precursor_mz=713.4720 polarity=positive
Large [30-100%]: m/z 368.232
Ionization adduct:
[2M+Na]+
Determine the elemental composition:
C20H31N3O2
Key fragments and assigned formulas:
368.232 C20H31N3NaO2+
Resolved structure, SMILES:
COc1ccc(C)cc1CCNC(=O)N1CCC2(CCCN(C)C2)C1
Instrument:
Bruker timsTOF Pro 2
CE:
60 eV
CCS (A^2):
265.6
